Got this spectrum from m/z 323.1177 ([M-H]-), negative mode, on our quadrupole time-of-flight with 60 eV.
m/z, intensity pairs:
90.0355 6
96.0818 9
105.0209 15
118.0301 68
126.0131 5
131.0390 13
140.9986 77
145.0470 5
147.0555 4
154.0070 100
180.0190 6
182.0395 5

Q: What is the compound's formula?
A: C16H21ClN2O3
Q: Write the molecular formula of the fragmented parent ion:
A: C16H20ClN2O3-
Q: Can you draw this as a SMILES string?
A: COc1ccc(Cl)c(N2CCN(CC3CC3C(=O)O)CC2)c1
